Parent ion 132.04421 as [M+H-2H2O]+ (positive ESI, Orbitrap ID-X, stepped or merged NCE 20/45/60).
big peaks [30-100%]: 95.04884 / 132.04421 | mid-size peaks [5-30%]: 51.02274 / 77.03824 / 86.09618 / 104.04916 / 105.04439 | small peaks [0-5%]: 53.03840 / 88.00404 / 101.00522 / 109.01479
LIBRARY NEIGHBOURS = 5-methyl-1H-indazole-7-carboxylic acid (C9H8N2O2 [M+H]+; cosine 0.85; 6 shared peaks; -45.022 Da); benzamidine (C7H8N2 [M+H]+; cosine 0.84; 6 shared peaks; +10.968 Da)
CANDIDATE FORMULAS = C6H11F2NS (+0.2 ppm), C8H9NO3 (-1.1 ppm)
FORMULA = C8H9NO3
RDBE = 5
SMILES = Cc1onc(C2CC2)c1C(=O)O
